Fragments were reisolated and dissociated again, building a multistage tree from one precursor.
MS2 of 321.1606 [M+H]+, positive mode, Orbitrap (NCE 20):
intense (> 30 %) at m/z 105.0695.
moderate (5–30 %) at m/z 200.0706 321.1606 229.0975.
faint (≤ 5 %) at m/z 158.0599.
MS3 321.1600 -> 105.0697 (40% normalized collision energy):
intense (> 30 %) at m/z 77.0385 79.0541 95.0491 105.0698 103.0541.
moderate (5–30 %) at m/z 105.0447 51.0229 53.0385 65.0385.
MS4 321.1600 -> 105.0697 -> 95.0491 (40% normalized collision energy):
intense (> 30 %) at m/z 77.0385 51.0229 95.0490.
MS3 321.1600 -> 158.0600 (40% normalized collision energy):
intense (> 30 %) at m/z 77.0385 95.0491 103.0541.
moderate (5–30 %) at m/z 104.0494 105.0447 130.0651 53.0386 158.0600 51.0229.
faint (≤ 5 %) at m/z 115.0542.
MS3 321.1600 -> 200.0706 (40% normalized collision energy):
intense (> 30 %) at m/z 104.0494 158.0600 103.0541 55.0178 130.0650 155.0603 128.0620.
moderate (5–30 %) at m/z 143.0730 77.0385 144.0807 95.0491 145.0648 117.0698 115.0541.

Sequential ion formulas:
C20H21N2O2+ -(C12H12N2O2)-> C8H9+
C20H21N2O2+ -(C10H13NO)-> C10H8NO+
C20H21N2O2+ -(C8H11N)-> C12H10NO2+
What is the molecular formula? C20H20N2O2
Structure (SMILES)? Cc1ccccc1CNC(=O)CCc1conc1-c1ccccc1
Compound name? N-[(2-METHYLPHENYL)METHYL]-3-(3-PHENYL-1,2-OXAZOL-4-YL)PROPANAMIDE
